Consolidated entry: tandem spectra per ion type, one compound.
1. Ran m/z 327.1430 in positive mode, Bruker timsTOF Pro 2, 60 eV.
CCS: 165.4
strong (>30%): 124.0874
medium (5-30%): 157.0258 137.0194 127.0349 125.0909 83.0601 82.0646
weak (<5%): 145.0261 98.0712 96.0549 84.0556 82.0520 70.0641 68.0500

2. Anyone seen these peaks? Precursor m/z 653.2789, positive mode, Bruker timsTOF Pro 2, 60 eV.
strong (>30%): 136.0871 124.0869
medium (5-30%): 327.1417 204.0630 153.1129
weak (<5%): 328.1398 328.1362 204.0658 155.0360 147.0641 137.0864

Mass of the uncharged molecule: 326.1357 from 327.1430 as [M+H]+, 326.1358 from 653.2789 as [2M+H]+.
Q: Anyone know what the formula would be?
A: C15H17F3N4O
Q: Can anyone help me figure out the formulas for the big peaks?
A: from the [M+H]+ precursor, 157.0258 C8H4F3+, 137.0194 C8H3F2+, 127.0349 C7H5F2+, 124.0874 C6H10N3+, 98.0712 C4H8N3+
Q: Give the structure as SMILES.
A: Cn1c(CNC(CO)c2cc(F)c(F)c(F)c2)nnc1C1CC1
